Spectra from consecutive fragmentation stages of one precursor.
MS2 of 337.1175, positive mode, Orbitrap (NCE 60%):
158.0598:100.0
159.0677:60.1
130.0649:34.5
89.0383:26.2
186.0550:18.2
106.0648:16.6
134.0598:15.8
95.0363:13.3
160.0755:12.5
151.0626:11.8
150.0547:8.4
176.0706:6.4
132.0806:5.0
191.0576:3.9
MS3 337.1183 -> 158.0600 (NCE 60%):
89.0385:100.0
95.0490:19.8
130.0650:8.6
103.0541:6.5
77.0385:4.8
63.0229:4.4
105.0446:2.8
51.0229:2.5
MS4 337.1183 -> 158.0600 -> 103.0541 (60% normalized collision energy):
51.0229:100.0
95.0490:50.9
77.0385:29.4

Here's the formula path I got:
C19H17N2O4+ -(C9H9NO3)-> C10H8NO+ -(C2HNO)-> C8H7+
1. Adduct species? [M+H]+
2. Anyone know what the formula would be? C19H16N2O4
3. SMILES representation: Cn1c(=O)cc(C(=O)Nc2ccc3c(c2)OCCO3)c2ccccc21
4. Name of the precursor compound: CeMMEC13
